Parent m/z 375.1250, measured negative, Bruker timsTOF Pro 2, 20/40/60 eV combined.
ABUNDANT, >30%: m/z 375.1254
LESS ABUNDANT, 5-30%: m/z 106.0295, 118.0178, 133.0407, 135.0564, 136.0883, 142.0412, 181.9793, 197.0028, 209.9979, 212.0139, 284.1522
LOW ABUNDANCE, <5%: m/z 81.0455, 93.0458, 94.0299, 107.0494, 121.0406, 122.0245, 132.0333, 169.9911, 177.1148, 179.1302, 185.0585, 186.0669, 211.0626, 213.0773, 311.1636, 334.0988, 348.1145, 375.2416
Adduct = [M-H]-
Formula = C16H20N6O3S
Smiles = CCN1CCN(S(=O)(=O)c2cnc3onc(C)c3c2)CC1c1ncc[nH]1
Name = 1-ethyl-2-(1H-imidazol-2-yl)-4-({3-methyl-[1,2]oxazolo[5,4-b]pyridin-5-yl}sulfonyl)piperazine
